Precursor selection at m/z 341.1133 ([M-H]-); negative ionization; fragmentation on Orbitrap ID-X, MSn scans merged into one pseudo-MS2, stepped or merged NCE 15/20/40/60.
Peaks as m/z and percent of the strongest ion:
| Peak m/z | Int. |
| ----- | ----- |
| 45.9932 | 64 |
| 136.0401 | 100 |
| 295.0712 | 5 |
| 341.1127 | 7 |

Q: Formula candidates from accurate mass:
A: C12H27N2O3PS2 (+1.5 ppm), C18H18N2O5 (-2.9 ppm), C7H19F4N6O3P (+3.9 ppm); 38 CHNOPSFCl formulas within 5 ppm
Q: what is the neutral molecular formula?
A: C18H18N2O5
Q: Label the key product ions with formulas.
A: 295.0712 C16H11N2O4-; 136.0401 C7H6NO2-; 45.9932 NO2-
Q: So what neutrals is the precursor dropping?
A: C2H6O (ethanol) to 295.0712
Q: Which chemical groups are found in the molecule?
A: ester; amide; nitro; benzene ring
Q: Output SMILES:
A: CCOC(=O)C(Cc1ccc([N+](=O)[O-])cc1)NC(=O)c1ccccc1
